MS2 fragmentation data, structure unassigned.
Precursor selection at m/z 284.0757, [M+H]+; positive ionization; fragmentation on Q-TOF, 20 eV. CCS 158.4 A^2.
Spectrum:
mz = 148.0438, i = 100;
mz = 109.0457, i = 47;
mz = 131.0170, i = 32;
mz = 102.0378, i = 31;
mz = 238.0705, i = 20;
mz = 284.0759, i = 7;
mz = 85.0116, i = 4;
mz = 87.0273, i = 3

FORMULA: C13H14FNO3S
GROUPS: carboxylic acid, amide, thioether, benzene ring, aryl fluoride
SMILES: O=C(Cc1ccc(F)cc1)NC1(C(=O)O)CCSC1
